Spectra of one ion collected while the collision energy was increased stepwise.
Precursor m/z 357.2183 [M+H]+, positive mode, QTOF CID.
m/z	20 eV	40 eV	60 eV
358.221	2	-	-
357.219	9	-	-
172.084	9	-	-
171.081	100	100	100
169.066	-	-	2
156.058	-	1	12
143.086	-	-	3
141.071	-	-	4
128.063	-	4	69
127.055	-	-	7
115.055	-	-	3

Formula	C21H28N2O3
Smiles	COc1ccc(CN2CCCC(O)(CC(=O)N(C)C)C2)c2ccccc12
